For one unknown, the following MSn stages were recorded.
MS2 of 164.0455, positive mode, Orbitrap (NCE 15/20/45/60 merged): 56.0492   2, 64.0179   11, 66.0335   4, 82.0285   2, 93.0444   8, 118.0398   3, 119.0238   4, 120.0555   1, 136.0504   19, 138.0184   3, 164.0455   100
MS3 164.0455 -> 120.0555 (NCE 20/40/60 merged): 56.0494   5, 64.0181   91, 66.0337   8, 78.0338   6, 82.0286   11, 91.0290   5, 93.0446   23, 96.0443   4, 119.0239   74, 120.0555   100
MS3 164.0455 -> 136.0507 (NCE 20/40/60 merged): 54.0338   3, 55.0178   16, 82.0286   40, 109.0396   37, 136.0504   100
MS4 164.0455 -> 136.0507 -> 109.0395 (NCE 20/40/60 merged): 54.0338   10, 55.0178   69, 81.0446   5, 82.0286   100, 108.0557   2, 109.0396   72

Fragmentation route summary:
C7H6N3O2+ -(CO2)-> C6H6N3+
C7H6N3O2+ -(CO)-> C6H6N3O+ -(CHN)-> C5H5N2O+
{"adduct": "[M+H]+", "formula": "C7H5N3O2", "smiles": "n12cnnc1ccc(C(=O)O)c2"}
